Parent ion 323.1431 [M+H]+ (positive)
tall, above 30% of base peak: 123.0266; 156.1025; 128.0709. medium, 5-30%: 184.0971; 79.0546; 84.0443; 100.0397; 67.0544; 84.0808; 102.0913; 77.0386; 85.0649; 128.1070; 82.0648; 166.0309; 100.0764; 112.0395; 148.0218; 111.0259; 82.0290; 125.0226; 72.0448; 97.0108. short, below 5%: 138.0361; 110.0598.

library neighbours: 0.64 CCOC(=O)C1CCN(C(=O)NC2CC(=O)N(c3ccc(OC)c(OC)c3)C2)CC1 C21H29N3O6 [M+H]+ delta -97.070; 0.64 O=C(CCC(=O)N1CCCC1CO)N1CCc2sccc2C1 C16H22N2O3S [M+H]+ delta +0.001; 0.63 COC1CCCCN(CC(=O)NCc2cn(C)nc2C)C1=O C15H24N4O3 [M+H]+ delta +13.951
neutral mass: 322.1351
formula: C16H22N2O3S
fragments: 156.1025 C8H14NO2+, 128.0709 C6H10NO2+, 123.0266 C7H7S+
smiles: O=C(CCC(=O)N1CCC(CO)C1)N1CCc2sccc2C1
instrument: Bruker timsTOF Pro 2
collision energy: 60 eV
ccs: 180.9
